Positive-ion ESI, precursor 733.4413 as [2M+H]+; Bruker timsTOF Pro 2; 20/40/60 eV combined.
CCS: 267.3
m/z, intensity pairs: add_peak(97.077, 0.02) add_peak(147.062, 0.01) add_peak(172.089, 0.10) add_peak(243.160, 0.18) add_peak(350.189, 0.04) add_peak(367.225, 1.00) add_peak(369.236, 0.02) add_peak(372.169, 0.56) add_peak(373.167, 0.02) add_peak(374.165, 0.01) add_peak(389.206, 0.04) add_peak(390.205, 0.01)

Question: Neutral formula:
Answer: C20H26N6O
Question: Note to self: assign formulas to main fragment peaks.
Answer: 367.225 C20H27N6O+; 243.160 C14H19N4+; 172.089 C10H10N3+
Question: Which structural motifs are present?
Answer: amide; primary amine; nitrile; pyridine; pyrazole
Question: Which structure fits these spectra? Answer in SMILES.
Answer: N1(C(=O)C(N)CCCC#N)Cc2cnn(-c3ccccn3)c2CC(C)(C)C1
